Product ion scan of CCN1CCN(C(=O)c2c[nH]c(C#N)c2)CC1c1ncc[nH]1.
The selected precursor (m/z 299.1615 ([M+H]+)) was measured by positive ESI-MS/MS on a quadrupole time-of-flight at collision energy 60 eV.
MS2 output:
MZ=119.024|INT=100[C6H3N2O+] MZ=91.029|INT=33[C5H3N2+] MZ=84.081|INT=18[C5H10N+] MZ=113.105|INT=13 MZ=83.060|INT=12[C4H7N2+] MZ=97.075|INT=11[C5H9N2+] MZ=69.044|INT=10[C3H5N2+] MZ=84.070|INT=6[C4H8N2+] MZ=112.102|INT=5[C6H12N2+] MZ=105.045|INT=4[C6H5N2+] MZ=112.114|INT=3 MZ=111.092|INT=3[C6H11N2+] MZ=201.114|INT=2[C11H13N4+]
